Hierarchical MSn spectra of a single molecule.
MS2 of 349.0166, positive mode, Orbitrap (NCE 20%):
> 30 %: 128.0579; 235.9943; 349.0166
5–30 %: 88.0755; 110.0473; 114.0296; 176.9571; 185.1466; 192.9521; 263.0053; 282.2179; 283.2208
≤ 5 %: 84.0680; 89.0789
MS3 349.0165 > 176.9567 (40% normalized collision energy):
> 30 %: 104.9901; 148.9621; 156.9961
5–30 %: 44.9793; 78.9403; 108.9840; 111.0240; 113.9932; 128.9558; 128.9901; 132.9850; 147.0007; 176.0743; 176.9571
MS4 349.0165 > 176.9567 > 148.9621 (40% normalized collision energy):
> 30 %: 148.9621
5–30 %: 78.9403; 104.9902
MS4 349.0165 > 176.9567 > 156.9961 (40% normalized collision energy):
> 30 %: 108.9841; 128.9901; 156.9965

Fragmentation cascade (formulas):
C11H11ClFN4O4S+ -(C5H8N4O3)-> C6H3ClFOS+ -(CO)-> C5H3ClFS+
Q: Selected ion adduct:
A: [M+H]+
Q: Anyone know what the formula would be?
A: C11H10ClFN4O4S
Q: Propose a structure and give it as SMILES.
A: O=C(O)c1cn(CCNS(=O)(=O)c2ccc(F)c(Cl)c2)nn1
